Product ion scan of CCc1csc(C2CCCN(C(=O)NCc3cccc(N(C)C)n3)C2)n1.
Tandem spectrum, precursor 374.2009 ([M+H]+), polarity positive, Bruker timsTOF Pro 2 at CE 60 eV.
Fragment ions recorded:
92.050 0.06
94.066 0.59
106.066 0.64
120.069 0.15
126.038 0.06
135.093 1.00
168.085 0.11
178.098 0.06
CCS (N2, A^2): 185.3
